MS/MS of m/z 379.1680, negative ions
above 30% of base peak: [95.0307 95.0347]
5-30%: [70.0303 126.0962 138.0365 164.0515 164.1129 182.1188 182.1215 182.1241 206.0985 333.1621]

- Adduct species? [M+HCOO]-
- What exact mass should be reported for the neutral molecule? 334.1693
- Possible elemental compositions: C18H23FN2O3 (+1.6 ppm), C14H27F4O2P (+3.9 ppm), C13H21F3N6O (-9.3 ppm); 38 CHNOPSFCl formulas within 10 ppm
- Neutral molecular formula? C18H23FN2O3
- Assigned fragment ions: 333.1621 C18H22FN2O3-, 206.0985 C12H13FNO-, 182.1188 C10H16NO2-, 164.0515 C9H7FNO-, 138.0365 C7H5FNO-, 95.0307 C6H4F-, 70.0303 C3H4NO-
- Best-matching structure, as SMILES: CC1(NC(=O)C2CCCN(C(=O)c3ccc(F)cc3)C2)CCOC1
- Which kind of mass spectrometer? Bruker timsTOF Pro 2
- Which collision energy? 60 eV
- Collision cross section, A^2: 188.1
